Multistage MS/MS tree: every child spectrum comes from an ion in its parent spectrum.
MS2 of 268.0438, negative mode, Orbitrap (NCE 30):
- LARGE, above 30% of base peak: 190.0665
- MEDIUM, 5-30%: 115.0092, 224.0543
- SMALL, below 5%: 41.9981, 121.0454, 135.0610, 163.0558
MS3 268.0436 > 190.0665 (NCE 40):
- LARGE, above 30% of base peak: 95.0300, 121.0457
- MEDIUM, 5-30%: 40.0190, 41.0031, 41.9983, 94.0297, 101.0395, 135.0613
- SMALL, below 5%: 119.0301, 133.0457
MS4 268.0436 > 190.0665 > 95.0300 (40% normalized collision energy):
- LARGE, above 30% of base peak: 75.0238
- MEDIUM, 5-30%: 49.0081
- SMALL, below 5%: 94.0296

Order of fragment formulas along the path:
C12H11FNO3S- -(CH2O2S)-> C11H9FNO- -(C5H5NO)-> C6H4F-
adduct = [M-H]-
formula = C12H12FNO3S
name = 6-(4-fluorobenzyl)-5-oxothiomorpholine-3-carboxylic acid
smiles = O=C(O)C1CSC(Cc2ccc(F)cc2)C(=O)N1
